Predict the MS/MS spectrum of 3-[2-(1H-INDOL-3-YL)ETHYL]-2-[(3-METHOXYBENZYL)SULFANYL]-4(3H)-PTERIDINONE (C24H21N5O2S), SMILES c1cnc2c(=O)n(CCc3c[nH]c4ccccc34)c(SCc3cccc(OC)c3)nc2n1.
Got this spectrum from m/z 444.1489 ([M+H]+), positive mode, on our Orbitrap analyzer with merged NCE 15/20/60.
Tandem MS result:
> 30 %: 144.0807 264.1381
5–30 %: 121.0649 301.0755 444.1494
≤ 5 %: 207.0336 117.0702 91.0544 290.1041 143.0734 156.0812
